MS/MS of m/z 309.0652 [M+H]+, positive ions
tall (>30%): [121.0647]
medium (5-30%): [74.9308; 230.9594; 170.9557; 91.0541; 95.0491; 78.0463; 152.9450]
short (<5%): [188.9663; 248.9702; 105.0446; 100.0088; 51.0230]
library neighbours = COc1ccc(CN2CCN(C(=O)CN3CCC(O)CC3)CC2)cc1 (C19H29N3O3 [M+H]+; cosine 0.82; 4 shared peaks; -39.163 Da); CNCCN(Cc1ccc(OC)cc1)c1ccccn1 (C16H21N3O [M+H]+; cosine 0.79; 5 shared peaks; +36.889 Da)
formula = C12H12N4O4S
precursor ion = C12H13N4O4S+
diagnostic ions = 121.0647 = methoxybenzyl; 91.0541 = benzyl/tropylium
smiles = COc1ccc(CNC(=O)Nc2ncc([N+](=O)[O-])s2)cc1
name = AR-A014418
instrument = Orbitrap ID-X
collision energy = stepped or merged NCE 15/20/60
